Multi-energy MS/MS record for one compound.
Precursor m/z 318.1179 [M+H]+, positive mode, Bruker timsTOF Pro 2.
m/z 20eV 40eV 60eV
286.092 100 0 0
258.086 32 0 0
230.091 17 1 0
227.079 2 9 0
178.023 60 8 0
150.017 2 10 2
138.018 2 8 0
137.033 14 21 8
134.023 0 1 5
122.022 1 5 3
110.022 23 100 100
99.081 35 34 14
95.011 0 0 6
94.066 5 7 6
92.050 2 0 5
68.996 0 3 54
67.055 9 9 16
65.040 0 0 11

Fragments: 286.092 C11H11F3N5O+; 99.081 C6H11O+; 68.996 CF3+; 67.055 C5H7+
Formula: C12H14F3N5O2
Smiles: COC1(c2noc(-c3nnn(C)c3C(F)(F)F)n2)CCCC1
